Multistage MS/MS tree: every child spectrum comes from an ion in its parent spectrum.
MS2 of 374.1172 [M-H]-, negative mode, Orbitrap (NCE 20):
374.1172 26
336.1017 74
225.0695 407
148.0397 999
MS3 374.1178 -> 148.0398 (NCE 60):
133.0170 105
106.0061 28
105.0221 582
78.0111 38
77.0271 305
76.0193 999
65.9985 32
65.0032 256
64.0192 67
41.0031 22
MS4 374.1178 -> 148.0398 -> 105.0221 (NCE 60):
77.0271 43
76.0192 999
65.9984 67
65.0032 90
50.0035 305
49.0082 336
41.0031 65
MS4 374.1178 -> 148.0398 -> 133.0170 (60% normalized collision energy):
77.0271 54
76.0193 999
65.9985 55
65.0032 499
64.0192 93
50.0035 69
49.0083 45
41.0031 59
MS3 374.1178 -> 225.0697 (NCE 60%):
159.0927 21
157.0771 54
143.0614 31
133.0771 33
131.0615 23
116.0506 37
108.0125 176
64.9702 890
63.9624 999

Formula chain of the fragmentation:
C18H20N3O4S- -(C10H14N2O2S)-> C8H6NO2- -(C2H3O)-> C6H3NO-
C18H20N3O4S- -(C10H14N2O2S)-> C8H6NO2- -(CH3)-> C7H3NO2-
C18H20N3O4S- -(C8H7NO2)-> C10H13N2O2S-
Empirical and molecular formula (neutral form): C18H21N3O4S. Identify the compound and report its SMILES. CCNS(=O)(=O)c1ccc2c(c1)N(C(=O)Cc1ccc(OC)cn1)CC2. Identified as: N-ethyl-1-[2-(5-methoxypyridin-2-yl)acetyl]-2,3-dihydro-1H-indole-6-sulfonamide.
